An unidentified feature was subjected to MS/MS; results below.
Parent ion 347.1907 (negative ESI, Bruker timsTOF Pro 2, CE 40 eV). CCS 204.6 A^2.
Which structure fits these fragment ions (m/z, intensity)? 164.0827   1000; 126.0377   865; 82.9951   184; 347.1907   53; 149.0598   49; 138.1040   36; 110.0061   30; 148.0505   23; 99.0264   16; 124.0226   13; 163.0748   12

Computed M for [M-H]-: 347.1907 + 1.0073 = 348.1980
33 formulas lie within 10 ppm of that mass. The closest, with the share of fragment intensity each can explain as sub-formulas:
C18H28N4OS -1.2 ppm, 100%
C15H26F2N4O3 +2.0 ppm, 99%
C11H25FN10S +3.3 ppm, 100%
C15H29FN4O2S -4.4 ppm, 99%
C16H33N2O2PS -5.9 ppm, 99%
Tie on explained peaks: C18H28N4OS vs C11H25FN10S. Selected C18H28N4OS at -1.2 ppm, RDBE 7.
Reading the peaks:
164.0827 C8H10N3O-, loss of C10H17NS
138.1040 C7H12N3-, loss of C11H15NOS
126.0377 C6H8NS-, loss of C12H19N3O
110.0061 C5H4NS-, loss of C13H23N3O
82.9951 C4H3S-, loss of C14H24N4O
Possible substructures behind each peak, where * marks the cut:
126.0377 *N(C)Cc1cccs1
110.0061 *N(*)Cc1cccs1
82.9951 *c1cccs1
Best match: 1-(1,3-di-tert-butyl-1H-pyrazol-5-yl)-3-methyl-3-[(thiophen-2-yl)methyl]urea (C18H28N4OS), SMILES CN(Cc1cccs1)C(=O)Nc1cc(C(C)(C)C)nn1C(C)(C)C
